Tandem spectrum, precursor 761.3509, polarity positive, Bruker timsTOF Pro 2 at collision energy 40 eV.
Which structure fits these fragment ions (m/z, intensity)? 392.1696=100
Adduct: [2M+Na]+
Neutral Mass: 369.1801
Formula: C19H23N5O3
Rdbe: 11
